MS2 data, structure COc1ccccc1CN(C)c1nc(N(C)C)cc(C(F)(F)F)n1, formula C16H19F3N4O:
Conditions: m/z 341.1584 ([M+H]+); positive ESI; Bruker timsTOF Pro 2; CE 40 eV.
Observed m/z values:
- 91.054 <100%>
- 121.065 <62%>
- 233.102 <19%>
- 93.070 <16%>
- 77.039 <3%>
